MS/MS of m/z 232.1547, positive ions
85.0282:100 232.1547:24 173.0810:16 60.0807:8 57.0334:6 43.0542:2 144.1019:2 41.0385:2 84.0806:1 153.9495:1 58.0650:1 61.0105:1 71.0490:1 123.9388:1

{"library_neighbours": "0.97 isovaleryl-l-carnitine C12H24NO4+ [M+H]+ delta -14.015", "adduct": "[M]+", "formula": "C11H22NO4+", "class": "Fatty acid esters", "name": "Isobutyryl-L-carnitine", "smiles": "CC(C)C(=O)OC(CC(=O)O)C[N+](C)(C)C", "instrument": "Orbitrap ID-X", "collision_energy": "merged NCE 20/30/60"}
